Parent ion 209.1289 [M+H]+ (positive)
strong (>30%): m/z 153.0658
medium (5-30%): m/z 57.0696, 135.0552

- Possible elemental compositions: C11H16N2O2 (+2.1 ppm), C8H17FN2O3 (-3.3 ppm)
- Elemental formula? C11H16N2O2
- Mass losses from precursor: C4H8 (butene) to 153.0658
- Which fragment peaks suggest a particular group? 57.0696 = butyl cation
- Resolved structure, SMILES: CC(C)(C)n1nc(C(=O)O)cc1C1CC1
- Which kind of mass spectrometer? Orbitrap ID-X
- Energy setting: NCE 20
